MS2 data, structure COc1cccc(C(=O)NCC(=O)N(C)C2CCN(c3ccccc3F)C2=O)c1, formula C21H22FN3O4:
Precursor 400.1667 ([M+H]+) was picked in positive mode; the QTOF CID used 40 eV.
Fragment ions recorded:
(124.056 100)
(135.045 62)
(209.108 14)
(107.047 9)
(121.065 9)
(135.040 8)
(95.083 6)
(191.100 6)
(209.102 5)
(77.047 4)
(181.111 4)
(209.122 4)
(163.097 3)
(181.118 3)
(178.069 3)
(107.050 2)
